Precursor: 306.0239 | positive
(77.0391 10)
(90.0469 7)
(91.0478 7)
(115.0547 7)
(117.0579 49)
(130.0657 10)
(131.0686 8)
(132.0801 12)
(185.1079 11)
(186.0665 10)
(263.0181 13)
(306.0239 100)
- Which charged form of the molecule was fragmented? [M+H]+
- Give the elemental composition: C13H12BrN3O
- Identified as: 3-[(5-bromopyrimidin-2-yl)oxy]-N-(prop-2-en-1-yl)aniline
- Give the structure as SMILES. C=CCNc1cccc(Oc2ncc(Br)cn2)c1
- Which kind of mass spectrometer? Bruker timsTOF Pro 2
- Energy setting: stepped 20/40/60 eV
- CCS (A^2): 162.3
